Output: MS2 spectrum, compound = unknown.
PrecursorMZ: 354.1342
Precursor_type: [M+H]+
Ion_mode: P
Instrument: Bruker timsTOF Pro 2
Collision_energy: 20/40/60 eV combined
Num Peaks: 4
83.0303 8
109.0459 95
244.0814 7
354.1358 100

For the [M+H]+ case the neutral comes to 354.1342 - 1.0073 = 353.1269 Da.
Mass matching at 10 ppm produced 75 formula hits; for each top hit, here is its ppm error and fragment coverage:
C11H21F2N7S2 +0.4 ppm, 100%
C17H20FNO6 -1.5 ppm, 100%
C16H15F4N5 +1.6 ppm, 100%
C13H16F5N5O -1.6 ppm, 100%
C12H20F5NO5 +2.2 ppm, 100%
Equal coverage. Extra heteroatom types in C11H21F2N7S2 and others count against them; C16H15F4N5 stands (+1.6 ppm, RDBE 10).
The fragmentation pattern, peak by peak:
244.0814 C9H9F3N5+, loss of C7H7F
109.0459 C7H6F+, loss of C9H10F3N5; fluorobenzyl
Rough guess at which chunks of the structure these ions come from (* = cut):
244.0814 *N(CC)c1cc(C)nc2nc(C(F)(F)F)nn12
109.0459 *Cc1cccc(F)c1
We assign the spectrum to N-ethyl-N-[(3-fluorophenyl)methyl]-5-methyl-2-(trifluoromethyl)-[1,2,4]triazolo[1,5-a]pyrimidin-7-amine, formula C16H15F4N5, SMILES CCN(Cc1cccc(F)c1)c1cc(C)nc2nc(C(F)(F)F)nn12.
